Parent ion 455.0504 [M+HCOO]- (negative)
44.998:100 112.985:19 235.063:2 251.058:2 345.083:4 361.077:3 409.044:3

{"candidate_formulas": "C18H19ClN2O3S2 (-0.9 ppm), C11H22Cl2FN4O3PS (+2.6 ppm), C10H16FN8O3PS2 (+3.3 ppm); 137 CHNOPSFCl formulas within 5 ppm", "formula": "C18H19ClN2O3S2", "fragments": "409.044 C18H18ClN2O3S2-; 345.083 C18H18ClN2OS-", "neutral_losses": "CH2O2 (formic acid from the adduct) to 409.044", "smiles": "O=C1CN(CCc2cccs2)C2CS(=O)(=O)CC2N1c1ccc(Cl)cc1", "instrument": "Orbitrap ID-X", "collision_energy": "20% (normalized)"}
